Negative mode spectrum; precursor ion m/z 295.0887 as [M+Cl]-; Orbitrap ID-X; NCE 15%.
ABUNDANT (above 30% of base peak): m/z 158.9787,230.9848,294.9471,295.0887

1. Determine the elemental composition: C11H20N2O3S
2. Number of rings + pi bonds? 3
3. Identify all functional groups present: sulfone, urea, piperidine
4. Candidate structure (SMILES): C(C1CCCN(C(=O)NC2CC2)C1)S(C)(=O)=O
